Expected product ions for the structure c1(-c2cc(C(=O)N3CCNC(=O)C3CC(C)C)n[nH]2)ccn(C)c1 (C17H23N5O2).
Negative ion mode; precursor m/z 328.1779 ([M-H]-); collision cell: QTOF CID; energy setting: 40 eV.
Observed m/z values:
146.0726	999	C8H8N3-
171.0669	837	C9H7N4-
189.0777	728	C9H9N4O-
241.0736	699	C12H9N4O2-
131.0479	139
284.1291	108	C15H16N4O2-
310.1662	91	C17H20N5O-
253.0970	79
156.0452	62
173.0588	45
328.1807	36	C17H22N5O2-
213.0754	36
Ion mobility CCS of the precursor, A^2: 191.2
